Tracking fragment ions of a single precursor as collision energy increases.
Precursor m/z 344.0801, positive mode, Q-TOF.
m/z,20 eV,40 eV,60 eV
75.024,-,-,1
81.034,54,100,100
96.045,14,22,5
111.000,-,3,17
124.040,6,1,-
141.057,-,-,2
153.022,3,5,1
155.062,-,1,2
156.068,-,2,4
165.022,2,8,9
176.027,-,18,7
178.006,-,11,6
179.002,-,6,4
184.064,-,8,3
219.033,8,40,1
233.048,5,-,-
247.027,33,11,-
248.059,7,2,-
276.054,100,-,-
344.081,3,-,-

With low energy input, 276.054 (C13H11ClN3O2+) is the prominent product ion; with high energy input, 81.034 (C5H5O+) is.
adduct: [M+H]+
formula: C17H14ClN3O3
smiles: O=C1CC(c2nc(-c3cccc(Cl)c3)no2)CN1Cc1ccco1
